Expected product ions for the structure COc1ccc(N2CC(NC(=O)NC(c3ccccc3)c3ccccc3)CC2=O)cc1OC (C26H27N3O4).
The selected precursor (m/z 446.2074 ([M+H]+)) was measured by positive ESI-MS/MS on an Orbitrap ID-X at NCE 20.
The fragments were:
质荷比	相对强度
167.086	100
220.097	62
237.124	7
263.069	7
446.207	6
227.118	4
